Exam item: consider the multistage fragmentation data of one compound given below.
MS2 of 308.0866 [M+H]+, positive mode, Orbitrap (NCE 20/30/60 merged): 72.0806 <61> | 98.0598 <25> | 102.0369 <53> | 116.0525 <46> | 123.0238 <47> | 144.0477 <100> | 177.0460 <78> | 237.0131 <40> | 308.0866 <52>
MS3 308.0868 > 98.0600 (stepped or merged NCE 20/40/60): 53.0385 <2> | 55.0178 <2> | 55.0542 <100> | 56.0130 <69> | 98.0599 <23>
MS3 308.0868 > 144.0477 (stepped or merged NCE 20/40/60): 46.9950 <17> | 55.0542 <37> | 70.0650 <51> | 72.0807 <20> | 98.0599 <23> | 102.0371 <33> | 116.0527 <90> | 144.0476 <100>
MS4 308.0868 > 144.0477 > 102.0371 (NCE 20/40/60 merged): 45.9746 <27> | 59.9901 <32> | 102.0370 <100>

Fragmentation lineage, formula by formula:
C14H15FN3O2S+ -(C9H7FN2OS)-> C5H8NO+
C14H15FN3O2S+ -(C8H5FN2O)-> C6H10NOS+ -(C2H2O)-> C4H8NS+
FORMULA: C14H14FN3O2S
SMILES: O=C(CSc1nnc(-c2ccccc2F)o1)N1CCCC1
